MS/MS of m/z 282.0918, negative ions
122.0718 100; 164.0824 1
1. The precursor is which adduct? [M-H]-
2. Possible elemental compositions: C12H17N3O3S (0.0 ppm), C10H19FNO5P (+2.1 ppm), C20H13NO (-2.3 ppm), C15H13F4N (+2.3 ppm), C7H18ClN7OS (+3.1 ppm); 14 CHNOPSFCl formulas within 5 ppm
3. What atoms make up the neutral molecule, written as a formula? C12H17N3O3S
4. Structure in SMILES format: CC(=O)Nc1cc(C2CC2)nn1C1CCS(=O)(=O)C1
5. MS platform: Orbitrap ID-X
6. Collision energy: NCE 60
